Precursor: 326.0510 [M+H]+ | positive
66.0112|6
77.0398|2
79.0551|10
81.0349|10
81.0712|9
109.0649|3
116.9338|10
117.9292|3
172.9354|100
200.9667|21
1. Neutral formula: C13H16BrN3O2
2. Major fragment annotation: 200.9667 C6H6BrN2O+; 172.9354 C4H2BrN2O+; 81.0712 C6H9+; 81.0349 C5H5O+; 79.0551 C6H7+
3. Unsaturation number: 7
4. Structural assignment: CCn1cc(Br)c(C(=O)NC(C)Cc2ccco2)n1
5. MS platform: Bruker timsTOF Pro 2
6. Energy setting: 60 eV
7. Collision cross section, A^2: 161.3
